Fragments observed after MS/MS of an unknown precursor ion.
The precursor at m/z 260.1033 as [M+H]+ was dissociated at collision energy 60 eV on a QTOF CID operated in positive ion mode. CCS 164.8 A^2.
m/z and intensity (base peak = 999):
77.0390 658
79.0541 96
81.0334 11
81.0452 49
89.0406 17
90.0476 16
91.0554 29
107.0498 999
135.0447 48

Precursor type [M+H]+; M(neutral) = 260.1033 - 1.0073 = 259.0960 Da.
The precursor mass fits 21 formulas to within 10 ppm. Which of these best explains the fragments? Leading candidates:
C13H13N3O3 +1.3 ppm, 100%
C10H14FN3O4 -3.1 ppm, 100%
C8H14ClN7O +4.6 ppm, 100%
C11H18NO4P -5.1 ppm, 100%
Equal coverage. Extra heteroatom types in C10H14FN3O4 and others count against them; C13H13N3O3 stands (+1.3 ppm, RDBE 9).
Identify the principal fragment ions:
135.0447 C8H7O2+, loss of C5H7N3O
107.0498 C7H7O+, loss of C6H7N3O2
81.0452 C4H5N2+, loss of C9H9NO3
79.0541 C6H7+, loss of C7H7N3O3
77.0390 C6H5+, loss of C7H9N3O3; phenyl
It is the C13H13N3O3 compound drawn as O=C(Cn1cccn1)NCc1ccc(C(=O)O)cc1.
